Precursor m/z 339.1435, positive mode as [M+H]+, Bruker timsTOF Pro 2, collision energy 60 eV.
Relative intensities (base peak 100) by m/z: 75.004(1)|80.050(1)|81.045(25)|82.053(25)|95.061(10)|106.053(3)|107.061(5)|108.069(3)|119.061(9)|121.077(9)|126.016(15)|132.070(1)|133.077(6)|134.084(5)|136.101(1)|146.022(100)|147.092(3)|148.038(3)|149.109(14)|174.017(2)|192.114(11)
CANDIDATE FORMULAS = C16H17F3N4O (+2.3 ppm), C13H24ClFN4OS (+5.6 ppm), C9H14F4N10 (+6.9 ppm); 56 CHNOPSFCl formulas within 10 ppm
FORMULA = C16H17F3N4O
FRAGMENTS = 146.022 C6H3F3N+; 82.053 C4H6N2+; 81.045 C4H5N2+
SMILES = C1CC(Cc2ncc[nH]2)CCN1C(=O)c1ncccc1C(F)(F)F
